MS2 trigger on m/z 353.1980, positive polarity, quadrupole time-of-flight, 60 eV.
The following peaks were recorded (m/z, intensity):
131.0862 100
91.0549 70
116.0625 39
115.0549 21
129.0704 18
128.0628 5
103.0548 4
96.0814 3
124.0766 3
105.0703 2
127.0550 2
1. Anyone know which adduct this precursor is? [M+H]+
2. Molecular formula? C20H24N4O2
3. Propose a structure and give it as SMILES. Cc1noc(C2CC(=O)N(C3CN(Cc4cccc5c4CCC5)C3)C2)n1
